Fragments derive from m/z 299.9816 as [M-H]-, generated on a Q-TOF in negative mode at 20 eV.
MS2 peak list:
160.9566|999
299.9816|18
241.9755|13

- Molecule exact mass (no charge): 300.9884
- Which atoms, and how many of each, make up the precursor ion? C10H7Cl2F3NO2-
- Note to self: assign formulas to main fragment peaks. 160.9566 C6H3Cl2O-
- Determine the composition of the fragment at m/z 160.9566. C6H3Cl2O-
- Going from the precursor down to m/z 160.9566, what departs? C4H4F3NO
- Formula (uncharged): C10H8Cl2F3NO2
- Note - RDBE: 5
- Functional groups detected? amide; benzene ring; trifluoromethyl; aryl chloride
- Write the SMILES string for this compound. O=C(COc1ccc(Cl)cc1Cl)NCC(F)(F)F
